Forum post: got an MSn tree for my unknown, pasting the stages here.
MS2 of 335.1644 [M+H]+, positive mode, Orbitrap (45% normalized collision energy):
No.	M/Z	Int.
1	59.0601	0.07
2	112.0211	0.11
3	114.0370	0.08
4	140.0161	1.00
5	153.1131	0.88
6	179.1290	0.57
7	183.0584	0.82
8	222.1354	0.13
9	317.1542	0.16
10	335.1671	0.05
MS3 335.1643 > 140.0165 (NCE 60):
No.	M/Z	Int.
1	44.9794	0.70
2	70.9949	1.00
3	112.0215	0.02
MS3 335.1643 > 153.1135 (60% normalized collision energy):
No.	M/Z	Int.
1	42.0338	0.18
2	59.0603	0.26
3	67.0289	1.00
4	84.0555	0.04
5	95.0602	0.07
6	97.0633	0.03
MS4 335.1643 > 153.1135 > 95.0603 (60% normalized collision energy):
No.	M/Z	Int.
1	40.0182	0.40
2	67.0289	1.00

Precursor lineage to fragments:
C15H23N6OS+ -(C9H17N5)-> C6H6NOS+
C15H23N6OS+ -(C8H10N2OS)-> C7H13N4+ -(C2H6N2)-> C5H7N2+
What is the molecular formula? C15H22N6OS. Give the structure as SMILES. CCNc1cc(NCCNC(=O)c2sc(C)nc2C)nc(C)n1.
